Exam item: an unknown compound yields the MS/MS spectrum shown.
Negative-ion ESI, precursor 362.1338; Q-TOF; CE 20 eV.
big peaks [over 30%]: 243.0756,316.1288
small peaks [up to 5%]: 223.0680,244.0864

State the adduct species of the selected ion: [M+HCOO]-. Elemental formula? C14H18F3N3O2. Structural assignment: CNC(=O)CC1(O)CCCN(c2ccc(C(F)(F)F)cn2)C1.
